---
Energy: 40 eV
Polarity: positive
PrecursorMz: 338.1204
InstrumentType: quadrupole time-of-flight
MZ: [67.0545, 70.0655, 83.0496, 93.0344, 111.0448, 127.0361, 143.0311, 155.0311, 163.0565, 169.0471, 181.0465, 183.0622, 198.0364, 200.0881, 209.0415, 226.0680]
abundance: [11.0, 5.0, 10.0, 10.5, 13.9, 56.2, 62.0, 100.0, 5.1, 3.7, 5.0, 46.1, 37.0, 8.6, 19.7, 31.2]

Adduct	[M+H]+
Precursor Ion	C17H18F2NO4+
Fragments	155.0311 C8H5F2O+, 143.0311 C7H5F2O+, 127.0361 C7H5F2+
Formula	C17H17F2NO4
Groups	carboxylic acid; amide; benzene ring; pyrrolidine; aryl fluoride
Smiles	O=C(O)C1(C(=O)N2CCC(Oc3cc(F)cc(F)c3)C2)CC=CC1
